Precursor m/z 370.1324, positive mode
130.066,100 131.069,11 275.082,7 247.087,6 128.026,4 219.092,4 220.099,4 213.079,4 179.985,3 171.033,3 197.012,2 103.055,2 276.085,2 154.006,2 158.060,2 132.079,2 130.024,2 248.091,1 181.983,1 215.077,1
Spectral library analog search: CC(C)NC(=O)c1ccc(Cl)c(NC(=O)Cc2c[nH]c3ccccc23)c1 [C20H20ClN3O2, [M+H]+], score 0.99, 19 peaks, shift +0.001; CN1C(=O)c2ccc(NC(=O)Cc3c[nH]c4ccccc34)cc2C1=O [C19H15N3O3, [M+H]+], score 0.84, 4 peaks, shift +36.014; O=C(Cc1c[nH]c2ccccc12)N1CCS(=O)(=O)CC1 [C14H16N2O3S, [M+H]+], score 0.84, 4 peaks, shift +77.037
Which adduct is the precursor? [M+NH4]+
Molecular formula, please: C18H16N4O2S
Count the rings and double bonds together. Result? 13
Connectivity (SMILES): COc1cccc2c1N(C(=O)c1cnc(-c3ncccn3)s1)CCC2
MS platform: Bruker timsTOF Pro 2
Which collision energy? 40 eV
CCS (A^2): 193.3
